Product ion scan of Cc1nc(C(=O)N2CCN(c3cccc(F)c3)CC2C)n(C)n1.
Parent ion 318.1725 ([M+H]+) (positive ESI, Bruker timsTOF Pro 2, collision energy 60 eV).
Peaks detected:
**> 30 %** 83.025 / 123.067 [C5H7N4+] / 124.054 / 136.057 [C8H7FN+] / 150.072 [C9H9FN+]
**5–30 %** 95.030 [C6H4F+] / 109.046 [C7H6F+] / 122.041 [C7H5FN+]
Ion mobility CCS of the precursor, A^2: 166.7
